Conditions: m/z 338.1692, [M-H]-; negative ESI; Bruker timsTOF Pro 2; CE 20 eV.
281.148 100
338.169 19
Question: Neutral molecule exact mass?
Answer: 339.1758
Question: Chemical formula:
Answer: C17H23F2N3O2
Question: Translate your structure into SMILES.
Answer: CNC(=O)C(NC(=O)CN1CCC(C)CC1)c1ccc(F)c(F)c1
